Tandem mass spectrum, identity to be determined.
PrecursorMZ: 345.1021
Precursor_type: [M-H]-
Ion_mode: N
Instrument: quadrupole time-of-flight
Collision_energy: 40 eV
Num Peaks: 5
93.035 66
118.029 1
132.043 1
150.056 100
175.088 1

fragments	150.056 C8H8NO2-, 93.035 C6H5O-
formula	C18H19ClN2O3
groups	amide; benzene ring; aryl chloride
smiles	CNC(=O)c1ccc(OCC(=O)NC(C)c2ccccc2Cl)cc1
name	4-({[1-(2-chlorophenyl)ethyl]carbamoyl}methoxy)-N-methylbenzamide
